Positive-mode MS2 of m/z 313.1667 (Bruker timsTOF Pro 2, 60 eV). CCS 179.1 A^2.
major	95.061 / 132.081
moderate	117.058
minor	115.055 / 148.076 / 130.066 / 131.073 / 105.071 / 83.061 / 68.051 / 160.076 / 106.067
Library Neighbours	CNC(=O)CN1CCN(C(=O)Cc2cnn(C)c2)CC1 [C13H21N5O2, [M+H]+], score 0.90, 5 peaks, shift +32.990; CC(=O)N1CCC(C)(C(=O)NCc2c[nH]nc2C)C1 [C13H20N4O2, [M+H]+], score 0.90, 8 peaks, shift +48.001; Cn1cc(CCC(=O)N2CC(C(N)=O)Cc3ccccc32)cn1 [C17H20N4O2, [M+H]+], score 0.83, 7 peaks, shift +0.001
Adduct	[M+H]+
Neutral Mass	312.1586
Formula	C17H20N4O2
Groups	amide; lactam; benzene ring; pyrazole
Smiles	Cn1cc(CNC(=O)CCN2C(=O)CCc3ccccc32)cn1
